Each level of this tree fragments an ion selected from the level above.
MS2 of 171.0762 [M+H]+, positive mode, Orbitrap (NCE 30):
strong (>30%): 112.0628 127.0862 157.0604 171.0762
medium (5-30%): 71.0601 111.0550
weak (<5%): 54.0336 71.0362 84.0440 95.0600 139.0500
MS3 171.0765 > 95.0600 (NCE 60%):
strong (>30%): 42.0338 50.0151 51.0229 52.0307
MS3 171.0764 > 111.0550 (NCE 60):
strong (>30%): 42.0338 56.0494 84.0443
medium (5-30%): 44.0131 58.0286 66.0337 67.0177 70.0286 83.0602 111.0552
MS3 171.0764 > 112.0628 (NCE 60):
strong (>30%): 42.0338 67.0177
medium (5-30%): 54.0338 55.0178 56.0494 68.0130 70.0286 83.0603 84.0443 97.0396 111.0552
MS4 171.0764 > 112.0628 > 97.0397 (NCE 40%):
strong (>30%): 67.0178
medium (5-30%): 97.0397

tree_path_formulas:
C7H11N2O3+ -(C2H4O3)-> C5H7N2+
C7H11N2O3+ -(C2H4O2)-> C5H7N2O+
C7H11N2O3+ -(C2H3O2)-> C5H8N2O+ -(CH3)-> C4H5N2O+
Give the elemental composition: C7H10N2O3
Give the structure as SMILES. COc1c(C(=O)O)c(C)nn1C
